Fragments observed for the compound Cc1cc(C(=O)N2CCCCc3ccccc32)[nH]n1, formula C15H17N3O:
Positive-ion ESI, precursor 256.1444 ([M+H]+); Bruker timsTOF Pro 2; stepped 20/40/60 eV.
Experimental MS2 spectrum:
#M/Z	rel. int. (%)	ion
109.040	100	C5H5N2O+
256.145	47	C15H18N3O+
148.113	17	C10H14N+
106.066	7	C7H8N+
CCS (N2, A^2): 154.4
